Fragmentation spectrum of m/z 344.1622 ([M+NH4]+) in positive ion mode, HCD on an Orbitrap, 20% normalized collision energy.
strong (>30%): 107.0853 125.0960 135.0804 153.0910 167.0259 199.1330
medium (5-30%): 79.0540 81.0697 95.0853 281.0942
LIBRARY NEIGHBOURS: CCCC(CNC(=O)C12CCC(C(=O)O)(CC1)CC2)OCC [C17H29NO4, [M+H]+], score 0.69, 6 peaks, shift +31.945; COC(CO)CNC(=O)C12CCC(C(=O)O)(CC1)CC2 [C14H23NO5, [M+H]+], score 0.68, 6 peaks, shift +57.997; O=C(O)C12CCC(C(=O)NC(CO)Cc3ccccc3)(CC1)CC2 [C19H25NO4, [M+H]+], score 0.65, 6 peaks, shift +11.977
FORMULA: C17H23ClO4
PRECURSOR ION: C17H27ClNO4+
SMILES: CCOC(=O)C1(CCCCCCOc2ccc(Cl)cc2)CO1
NAME: Etomoxir
